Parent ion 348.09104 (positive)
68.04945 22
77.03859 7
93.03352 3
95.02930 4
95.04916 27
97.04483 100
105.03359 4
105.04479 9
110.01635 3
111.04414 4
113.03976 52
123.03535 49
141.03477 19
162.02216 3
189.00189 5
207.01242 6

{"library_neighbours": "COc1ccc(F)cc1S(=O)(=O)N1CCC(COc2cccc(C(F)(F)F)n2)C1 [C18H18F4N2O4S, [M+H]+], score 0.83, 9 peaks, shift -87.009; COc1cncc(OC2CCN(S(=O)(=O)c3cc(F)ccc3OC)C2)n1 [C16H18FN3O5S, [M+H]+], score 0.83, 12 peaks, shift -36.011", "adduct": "[M+H]+", "candidate_formulas": "C14H18FNO6S (-0.4 ppm), C12H16Cl2FN7 (+2.7 ppm), C11H16F3NO8 (+2.8 ppm), C15H20ClFNO3P (-4.5 ppm), C10H12ClF2N9O (+4.7 ppm); 39 CHNOPSFCl formulas within 5 ppm", "formula": "C14H18FNO6S", "precursor_ion": "C14H19FNO6S+", "smiles": "COC(=O)C1CC(OC)CN1S(=O)(=O)c1cc(F)ccc1OC", "name": "methyl 1-((5-fluoro-2-methoxyphenyl)sulfonyl)-4-methoxypyrrolidine-2-carboxylate", "instrument": "Orbitrap ID-X", "collision_energy": "NCE 60"}
